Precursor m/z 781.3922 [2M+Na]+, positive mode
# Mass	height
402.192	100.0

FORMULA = C21H25N5O2
RDBE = 12
SMILES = Cc1nc2c(cc1C(=O)NCc1ccccc1N1CCOCC1)c(C)nn2C
INSTRUMENT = Bruker timsTOF Pro 2
COLLISION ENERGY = 20/40/60 eV combined
CCS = 273.6
